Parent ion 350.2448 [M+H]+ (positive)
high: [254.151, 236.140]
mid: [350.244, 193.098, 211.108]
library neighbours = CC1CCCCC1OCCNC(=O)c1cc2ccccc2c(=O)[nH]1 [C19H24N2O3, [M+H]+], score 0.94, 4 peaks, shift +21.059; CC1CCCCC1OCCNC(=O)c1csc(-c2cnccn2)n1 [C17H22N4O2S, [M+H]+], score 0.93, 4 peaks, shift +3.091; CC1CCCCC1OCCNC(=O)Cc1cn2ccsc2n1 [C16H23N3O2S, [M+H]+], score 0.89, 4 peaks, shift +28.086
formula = C19H31N3O3
smiles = Cc1nc(C(C)(C)C)[nH]c(=O)c1C(=O)NCCOC1CCCCC1C
name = 2-tert-butyl-4-methyl-N-{2-[(2-methylcyclohexyl)oxy]ethyl}-6-oxo-1,6-dihydropyrimidine-5-carboxamide
instrument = Bruker timsTOF Pro 2
collision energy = 20 eV
ccs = 194.5
